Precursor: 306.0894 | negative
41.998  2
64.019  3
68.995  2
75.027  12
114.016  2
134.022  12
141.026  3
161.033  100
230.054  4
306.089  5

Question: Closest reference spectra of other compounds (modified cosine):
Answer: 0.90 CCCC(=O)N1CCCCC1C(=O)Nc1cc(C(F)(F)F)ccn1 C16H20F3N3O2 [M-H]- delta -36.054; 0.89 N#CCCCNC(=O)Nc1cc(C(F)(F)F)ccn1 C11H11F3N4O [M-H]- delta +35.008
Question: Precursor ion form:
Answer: [M-H]-
Question: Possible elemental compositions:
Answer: C12H16F3N3OS (+0.2 ppm), C10H19ClN5O2P (+0.6 ppm), C15H18NO4P (-2.2 ppm), C7H20ClFN5O3P (-3.1 ppm); 22 CHNOPSFCl formulas within 5 ppm
Question: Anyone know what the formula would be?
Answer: C12H16F3N3OS
Question: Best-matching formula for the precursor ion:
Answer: C12H15F3N3OS-
Question: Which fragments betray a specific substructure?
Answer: 41.998 = cyanate
Question: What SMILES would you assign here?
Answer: CC(C)SCCNC(=O)Nc1cc(C(F)(F)F)ccn1
Question: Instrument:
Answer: Orbitrap ID-X
Question: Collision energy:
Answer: stepped or merged NCE 20/30/60
